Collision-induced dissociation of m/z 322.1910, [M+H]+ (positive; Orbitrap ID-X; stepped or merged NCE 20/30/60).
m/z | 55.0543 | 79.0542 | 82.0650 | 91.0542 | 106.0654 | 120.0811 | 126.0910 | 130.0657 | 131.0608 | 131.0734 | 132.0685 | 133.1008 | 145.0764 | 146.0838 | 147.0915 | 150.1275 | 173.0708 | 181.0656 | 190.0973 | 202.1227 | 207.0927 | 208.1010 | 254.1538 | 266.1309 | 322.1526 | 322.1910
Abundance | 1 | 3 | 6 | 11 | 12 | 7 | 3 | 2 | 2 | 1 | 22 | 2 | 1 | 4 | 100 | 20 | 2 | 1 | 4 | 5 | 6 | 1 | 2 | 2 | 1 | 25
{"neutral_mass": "321.1841", "precursor_ion": "C20H24N3O+", "fragments": "190.0973 C10H12N3O+; 150.1275 C10H16N+; 147.0915 C9H11N2+; 146.0838 C9H10N2+; 132.0685 C8H8N2+; 91.0542 C7H7+; 82.0650 C5H8N+", "diagnostic_ions": "91.0542 = benzyl/tropylium", "formula": "C20H23N3O", "rdbe": "11", "groups": "urea; benzene ring; indole", "smiles": "c1ccc2c(c1)c(NC(=O)NC(C)CCc1ccccc1)cn2C"}
